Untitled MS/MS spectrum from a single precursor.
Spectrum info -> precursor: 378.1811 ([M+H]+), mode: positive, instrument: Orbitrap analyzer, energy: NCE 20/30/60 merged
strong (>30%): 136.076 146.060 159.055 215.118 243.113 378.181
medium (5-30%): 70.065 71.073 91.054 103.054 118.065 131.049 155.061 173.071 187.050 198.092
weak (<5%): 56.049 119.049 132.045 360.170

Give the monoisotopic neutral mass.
377.1739
Composition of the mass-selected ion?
C22H24N3O3+
List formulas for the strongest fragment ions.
243.113 C14H15N2O2+, 215.118 C13H15N2O+, 187.050 C10H7N2O2+, 159.055 C9H7N2O+, 146.060 C9H8NO+, 136.076 C8H10NO+, 118.065 C8H8N+, 103.054 C8H7+
Give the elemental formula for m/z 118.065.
C8H8N+
The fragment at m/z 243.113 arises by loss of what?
C8H9NO
Molecular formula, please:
C22H23N3O3
How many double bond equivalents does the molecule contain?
13
Substructures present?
amide, ketone, benzene ring
Structure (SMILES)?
CC(C)Cn1nc(CC(=O)NCC(=O)c2ccccc2)c2ccccc2c1=O
Name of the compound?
EiM08-38448
